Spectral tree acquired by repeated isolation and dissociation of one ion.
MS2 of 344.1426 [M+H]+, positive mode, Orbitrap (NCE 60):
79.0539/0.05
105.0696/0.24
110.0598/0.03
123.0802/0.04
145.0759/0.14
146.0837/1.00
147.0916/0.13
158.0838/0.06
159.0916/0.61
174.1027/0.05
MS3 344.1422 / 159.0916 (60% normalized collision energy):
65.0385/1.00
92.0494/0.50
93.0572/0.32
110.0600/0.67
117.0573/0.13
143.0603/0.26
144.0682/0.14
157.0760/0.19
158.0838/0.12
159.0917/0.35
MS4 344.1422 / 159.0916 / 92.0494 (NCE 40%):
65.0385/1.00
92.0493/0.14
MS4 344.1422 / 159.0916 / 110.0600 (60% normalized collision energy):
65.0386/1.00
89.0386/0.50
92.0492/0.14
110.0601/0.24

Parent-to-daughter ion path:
C18H22N3O2S+, minus C8H11NO2S gives C10H11N2+
{"formula": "C18H21N3O2S", "smiles": "Cc1ccc(S(=O)(=O)NCCc2cn3cccc(C)c3n2)c(C)c1"}
